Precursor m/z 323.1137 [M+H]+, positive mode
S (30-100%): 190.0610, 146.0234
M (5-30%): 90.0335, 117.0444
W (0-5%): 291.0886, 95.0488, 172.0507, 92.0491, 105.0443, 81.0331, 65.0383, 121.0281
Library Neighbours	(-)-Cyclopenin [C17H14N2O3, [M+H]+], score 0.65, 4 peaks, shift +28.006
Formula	C17H14N4O3
Fragments	291.0886 C16H11N4O2+, 146.0234 C8H4NO2+, 95.0488 C6H7O+, 90.0335 C6H4N+
Smiles	O=C(Nc1ccccc1C(=O)OC)c1ncn(-c2ccccc2)n1
Instrument	Orbitrap ID-X
Collision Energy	NCE 60
